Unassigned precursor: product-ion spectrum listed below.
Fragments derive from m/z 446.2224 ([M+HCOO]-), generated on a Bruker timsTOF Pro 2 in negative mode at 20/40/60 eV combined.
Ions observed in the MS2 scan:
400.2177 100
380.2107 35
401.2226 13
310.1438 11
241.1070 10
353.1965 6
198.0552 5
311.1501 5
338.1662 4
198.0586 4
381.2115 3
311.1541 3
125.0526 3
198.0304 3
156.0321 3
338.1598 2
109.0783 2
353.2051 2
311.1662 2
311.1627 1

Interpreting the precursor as [M+HCOO]- gives M = 446.2224 - 44.9982, i.e. 401.2242 Da.
Formula: C21H28FN5O2, +3.7 ppm, RDBE 10 (one of 60 candidates at 10 ppm).
Fragment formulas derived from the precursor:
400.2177 C21H27FN5O2-, loss of formic acid from the adduct (CH2O2)
353.1965 C20H25N4O2-, loss of C2H4FNO2
125.0526 C6H6FN2-, loss of C16H23N3O4
Substructures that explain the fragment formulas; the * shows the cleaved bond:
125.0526 *Nc1ccc(F)c(N*)c1
Spectrum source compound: O=C(CN1CCCCC1C)Nc1ccc(F)c(NC(=O)c2cnn(C(C)C)c2)c1, C21H28FN5O2.
